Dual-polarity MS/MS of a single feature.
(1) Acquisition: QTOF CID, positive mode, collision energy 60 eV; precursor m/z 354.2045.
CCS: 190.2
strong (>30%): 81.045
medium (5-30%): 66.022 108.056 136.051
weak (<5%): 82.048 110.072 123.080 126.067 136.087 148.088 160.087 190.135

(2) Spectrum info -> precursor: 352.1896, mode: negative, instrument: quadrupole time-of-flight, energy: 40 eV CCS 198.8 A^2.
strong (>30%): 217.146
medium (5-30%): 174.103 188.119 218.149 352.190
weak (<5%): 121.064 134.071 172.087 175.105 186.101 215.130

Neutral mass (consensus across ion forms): 353.1972 from 354.2045 as [M+H]+; 353.1969 from 352.1896 as [M-H]-
Formula: C18H23N7O
Fragments: from the [M-H]- precursor, 217.146 C12H17N4-, 215.130 C12H15N4-, 188.119 C11H14N3-, 174.103 C10H12N3-
Smiles: CNc1cnc(C(=O)N2CC(c3nc(C4CC4)n[nH]3)C(C3CC3)C2)cn1
